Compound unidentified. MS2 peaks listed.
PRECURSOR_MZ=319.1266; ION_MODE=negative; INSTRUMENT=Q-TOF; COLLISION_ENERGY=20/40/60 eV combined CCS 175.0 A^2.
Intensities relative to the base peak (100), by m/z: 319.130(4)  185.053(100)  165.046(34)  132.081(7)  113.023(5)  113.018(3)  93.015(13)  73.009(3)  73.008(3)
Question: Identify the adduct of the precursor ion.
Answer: [M-H]-
Question: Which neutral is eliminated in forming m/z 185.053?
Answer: C9H10O
Question: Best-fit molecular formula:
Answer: C17H18F2N2O2
Question: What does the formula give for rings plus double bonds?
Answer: 9
Question: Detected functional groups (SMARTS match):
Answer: alcohol; urea; benzene ring; aryl fluoride
Question: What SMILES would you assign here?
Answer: O=C(NCc1cc(F)ccc1F)NC(CO)Cc1ccccc1
